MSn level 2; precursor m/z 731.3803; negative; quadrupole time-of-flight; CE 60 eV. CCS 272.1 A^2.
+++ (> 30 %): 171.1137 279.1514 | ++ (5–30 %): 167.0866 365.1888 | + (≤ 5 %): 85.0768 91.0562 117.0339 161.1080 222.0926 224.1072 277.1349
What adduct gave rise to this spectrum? [2M-H]-. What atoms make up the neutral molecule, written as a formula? C22H26N2O3. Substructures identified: carboxylic acid, amide, tertiary amine, benzene ring, piperazine. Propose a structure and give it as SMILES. CC(CC(=O)O)N1CCN(C(=O)C(c2ccccc2)c2ccccc2)CC1.
